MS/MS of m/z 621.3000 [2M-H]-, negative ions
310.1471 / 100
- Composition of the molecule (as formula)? C16H22FNO4
- What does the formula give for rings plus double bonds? 6
- Instrument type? Bruker timsTOF Pro 2
- CE: 20 eV
- Collision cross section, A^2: 238.7
